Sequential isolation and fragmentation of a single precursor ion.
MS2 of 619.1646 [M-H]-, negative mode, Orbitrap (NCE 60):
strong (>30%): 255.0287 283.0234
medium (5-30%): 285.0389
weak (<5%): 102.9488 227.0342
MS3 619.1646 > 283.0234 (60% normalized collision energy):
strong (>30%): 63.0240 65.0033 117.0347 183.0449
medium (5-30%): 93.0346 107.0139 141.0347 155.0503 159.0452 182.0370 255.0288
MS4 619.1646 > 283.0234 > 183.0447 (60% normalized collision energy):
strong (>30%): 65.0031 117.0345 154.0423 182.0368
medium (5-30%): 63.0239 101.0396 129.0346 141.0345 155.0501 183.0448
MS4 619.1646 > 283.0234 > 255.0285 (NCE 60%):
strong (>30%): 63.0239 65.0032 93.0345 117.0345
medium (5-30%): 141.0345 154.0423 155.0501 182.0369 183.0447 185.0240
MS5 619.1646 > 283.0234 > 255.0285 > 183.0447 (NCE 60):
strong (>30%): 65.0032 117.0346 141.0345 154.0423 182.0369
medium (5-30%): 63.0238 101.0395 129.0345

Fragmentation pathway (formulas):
C29H31O15- -(C14H24O9)-> C15H7O6- -(CO)-> C14H7O5-
1. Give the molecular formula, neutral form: C29H32O15
2. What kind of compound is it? Phenylpropanoids and polyketides > Flavonoids > Flavonoid glycosides
3. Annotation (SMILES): CC(=O)OC1C(O)C(C)OC(Oc2c(-c3ccc(O)cc3)oc3cc(OC4OC(C)C(O)C(O)C4O)cc(O)c3c2=O)C1O
4. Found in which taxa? Psacalium megaphyllum
